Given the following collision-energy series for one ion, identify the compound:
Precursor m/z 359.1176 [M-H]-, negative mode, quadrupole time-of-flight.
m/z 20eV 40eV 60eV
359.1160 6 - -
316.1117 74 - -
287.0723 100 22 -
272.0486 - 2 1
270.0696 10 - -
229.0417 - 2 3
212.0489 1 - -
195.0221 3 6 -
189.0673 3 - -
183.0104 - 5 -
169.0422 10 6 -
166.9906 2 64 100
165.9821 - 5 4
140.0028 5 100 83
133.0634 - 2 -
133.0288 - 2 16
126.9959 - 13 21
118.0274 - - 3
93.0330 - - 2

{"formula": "C19H21ClN2O3", "smiles": "CCOc1c(Cl)cccc1CC(=O)NC(C)(C(N)=O)c1ccccc1"}
